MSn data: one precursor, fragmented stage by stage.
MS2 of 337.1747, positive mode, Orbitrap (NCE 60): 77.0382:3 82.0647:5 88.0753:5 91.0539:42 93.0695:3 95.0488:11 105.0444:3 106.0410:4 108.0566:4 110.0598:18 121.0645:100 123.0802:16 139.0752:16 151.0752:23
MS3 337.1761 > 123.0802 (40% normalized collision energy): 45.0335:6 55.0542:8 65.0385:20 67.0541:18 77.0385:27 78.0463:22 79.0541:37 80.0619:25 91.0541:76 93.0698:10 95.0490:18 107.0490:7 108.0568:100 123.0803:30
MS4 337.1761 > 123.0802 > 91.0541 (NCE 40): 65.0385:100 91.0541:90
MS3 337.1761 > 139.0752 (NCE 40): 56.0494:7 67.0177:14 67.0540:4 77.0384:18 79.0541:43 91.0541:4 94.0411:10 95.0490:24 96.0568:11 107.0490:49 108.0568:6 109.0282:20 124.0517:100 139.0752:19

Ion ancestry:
C17H25N2O5+ -(C9H14N2O4)-> C8H11O+ -(CH4O)-> C7H7+
C17H25N2O5+ -(C9H14N2O3)-> C8H11O2+
- Note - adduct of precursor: [M+H]+
- Molecular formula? C17H24N2O5
- Output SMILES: COCCN1CC(C(=O)NCc2cc(OC)ccc2OC)CC1=O
- Identify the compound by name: N-(2,5-DIMETHOXYBENZYL)-1-(2-METHOXYETHYL)-5-OXO-3-PYRROLIDINECARBOXAMIDE
